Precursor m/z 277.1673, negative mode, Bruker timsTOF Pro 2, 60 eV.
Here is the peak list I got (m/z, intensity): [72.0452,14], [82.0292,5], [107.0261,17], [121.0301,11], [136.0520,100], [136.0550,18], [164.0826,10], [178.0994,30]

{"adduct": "[M-H]-", "neutral_mass": "278.1743", "precursor_ion": "C14H21N4O2-", "fragments": "178.0994 C9H12N3O-, 136.0550 C8H8O2-, 136.0520 C6H6N3O-, 107.0261 C5H3N2O-, 72.0452 C3H6NO-", "formula": "C14H22N4O2", "rdbe": "6", "groups": "amide, pyrrolidine, pyrazole", "smiles": "CCC(=O)N1CCC(C(=O)Nc2cn(C)nc2CC)C1"}
